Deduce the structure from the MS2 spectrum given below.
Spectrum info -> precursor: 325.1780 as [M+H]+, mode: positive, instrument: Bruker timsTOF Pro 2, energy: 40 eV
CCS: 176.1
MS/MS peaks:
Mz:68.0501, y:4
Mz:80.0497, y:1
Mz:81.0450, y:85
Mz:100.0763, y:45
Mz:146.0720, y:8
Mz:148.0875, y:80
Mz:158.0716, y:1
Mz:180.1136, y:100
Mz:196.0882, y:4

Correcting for [M+H]+, the parent compound comes out at 325.1780 - 1.0073 = 324.1707 Da.
35 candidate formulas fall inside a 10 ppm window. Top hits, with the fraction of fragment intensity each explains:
C14H21FN6O2 -0.9 ppm, 100%
C15H25N4O2P -2.4 ppm, 100%
C17H20N6O +2.7 ppm, 100%
C16H25ClN4O -3.0 ppm, 100%
Tied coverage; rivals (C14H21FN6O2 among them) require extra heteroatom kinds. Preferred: C17H20N6O, +2.7 ppm, RDBE 11.
Fragments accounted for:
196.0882 C12H10N3+, loss of C5H11N3O
180.1136 C9H14N3O+, loss of C8H7N3
148.0875 C8H10N3+, loss of C9H11N3O
146.0720 C8H8N3+, loss of C9H13N3O
100.0763 C5H10NO+, loss of C12H11N5
81.0450 C4H5N2+, loss of C13H16N4O
68.0501 C4H6N+, loss of C13H15N5O
Structure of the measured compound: 3-{2-[(2S,4R)-4-methoxy-1-[(1H-pyrazol-5-yl)methyl]pyrrolidin-2-yl]-1H-imidazol-4-yl}pyridine, C17H20N6O, COC1CC(c2nc(-c3cccnc3)c[nH]2)N(Cc2ccn[nH]2)C1.
